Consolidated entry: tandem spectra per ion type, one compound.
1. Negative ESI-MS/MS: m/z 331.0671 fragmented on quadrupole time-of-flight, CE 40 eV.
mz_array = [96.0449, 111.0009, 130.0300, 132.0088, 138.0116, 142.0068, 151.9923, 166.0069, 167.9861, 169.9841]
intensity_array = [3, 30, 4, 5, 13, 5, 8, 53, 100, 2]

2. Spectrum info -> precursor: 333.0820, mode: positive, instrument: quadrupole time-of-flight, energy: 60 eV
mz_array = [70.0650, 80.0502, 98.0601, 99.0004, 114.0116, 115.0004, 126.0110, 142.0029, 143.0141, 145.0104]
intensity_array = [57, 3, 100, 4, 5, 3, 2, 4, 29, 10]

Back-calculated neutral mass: 332.0744 from 331.0671 as [M-H]-, 332.0747 from 333.0820 as [M+H]+.
1. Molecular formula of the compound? C14H15ClF2N2O3
2. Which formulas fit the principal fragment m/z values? from the [M-H]- precursor, 167.9861 C7H3ClNO2-, 166.0069 C8H5ClNO-, 138.0116 C7H5ClN-, 132.0088 C7H2NO2-, 111.0009 C6H4Cl-
3. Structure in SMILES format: C1CCC(C(=O)Nc2ccc(Cl)cc2OCC(F)F)NC1=O
